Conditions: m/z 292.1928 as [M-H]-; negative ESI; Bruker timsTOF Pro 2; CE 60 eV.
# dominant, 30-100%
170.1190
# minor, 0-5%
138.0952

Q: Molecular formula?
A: C17H27NO3
Q: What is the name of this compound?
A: 2-({bicyclo[4.1.0]heptan-3-yl}formamido)-3-cyclohexylpropanoic acid
Q: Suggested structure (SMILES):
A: O=C(NC(CC1CCCCC1)C(=O)O)C1CCC2CC2C1
